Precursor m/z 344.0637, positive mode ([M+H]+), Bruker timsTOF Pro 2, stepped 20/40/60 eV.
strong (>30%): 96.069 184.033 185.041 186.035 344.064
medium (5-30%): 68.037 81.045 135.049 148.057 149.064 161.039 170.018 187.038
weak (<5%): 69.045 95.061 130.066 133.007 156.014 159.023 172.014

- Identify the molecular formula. C14H15ClFN3O2S
- Translate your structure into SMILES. CCn1cc(S(=O)(=O)N2CCCc3c(Cl)ccc(F)c32)cn1
